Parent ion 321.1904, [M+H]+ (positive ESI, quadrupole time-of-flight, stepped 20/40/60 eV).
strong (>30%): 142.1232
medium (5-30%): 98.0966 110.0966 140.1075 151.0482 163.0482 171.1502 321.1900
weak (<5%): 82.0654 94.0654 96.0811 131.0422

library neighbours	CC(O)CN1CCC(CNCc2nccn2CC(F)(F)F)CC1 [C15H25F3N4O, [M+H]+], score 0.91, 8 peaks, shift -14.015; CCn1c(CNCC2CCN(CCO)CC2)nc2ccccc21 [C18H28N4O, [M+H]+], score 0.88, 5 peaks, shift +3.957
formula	C14H23F3N4O
smiles	OCCN1CCC(CNCc2nccn2CC(F)(F)F)CC1
